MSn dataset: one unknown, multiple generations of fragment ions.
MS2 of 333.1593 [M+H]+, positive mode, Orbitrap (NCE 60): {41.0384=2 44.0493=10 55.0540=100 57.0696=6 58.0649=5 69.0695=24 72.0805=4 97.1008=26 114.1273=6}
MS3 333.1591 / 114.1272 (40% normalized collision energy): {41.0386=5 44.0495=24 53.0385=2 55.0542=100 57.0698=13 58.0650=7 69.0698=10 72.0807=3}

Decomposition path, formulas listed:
C13H25N4O4S+, minus C6H9N3O4S gives C7H16N+
{"formula": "C13H24N4O4S", "smiles": "CC(C)CC(C)(CN)NS(=O)(=O)c1cn(C)c(=O)n(C)c1=O"}
